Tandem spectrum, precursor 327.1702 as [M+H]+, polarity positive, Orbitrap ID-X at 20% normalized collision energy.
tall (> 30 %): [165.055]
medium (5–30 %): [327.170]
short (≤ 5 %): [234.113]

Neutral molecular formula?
C19H22N2O3
Double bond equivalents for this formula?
10
Functional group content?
amide; methoxy; aniline nitrogen; benzene ring; pyrrolidine
Structure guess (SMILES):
COc1cc(OC)cc(C(=O)N2CCC(Nc3ccccc3)C2)c1
